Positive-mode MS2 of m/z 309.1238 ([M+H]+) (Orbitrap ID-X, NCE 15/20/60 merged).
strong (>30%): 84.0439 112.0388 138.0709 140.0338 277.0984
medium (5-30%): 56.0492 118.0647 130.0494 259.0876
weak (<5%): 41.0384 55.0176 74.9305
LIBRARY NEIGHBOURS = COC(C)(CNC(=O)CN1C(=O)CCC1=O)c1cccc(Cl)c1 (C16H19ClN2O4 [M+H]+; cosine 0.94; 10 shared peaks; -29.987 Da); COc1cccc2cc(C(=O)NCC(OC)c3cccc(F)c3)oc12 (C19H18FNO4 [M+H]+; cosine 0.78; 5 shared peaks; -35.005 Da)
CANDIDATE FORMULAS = C11H21F4O3P (+0.3 ppm), C15H17FN2O4 (-2.3 ppm), C15H20ClF3O (+3.4 ppm), C15H23ClF2S (-3.8 ppm), C13H17ClN6O (+4.2 ppm); 24 CHNOPSFCl formulas within 5 ppm
FORMULA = C15H17FN2O4
GROUPS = amide; imide; methoxy; benzene ring; aryl fluoride
SMILES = COC(CNC(=O)CN1C(=O)CCC1=O)c1cccc(F)c1
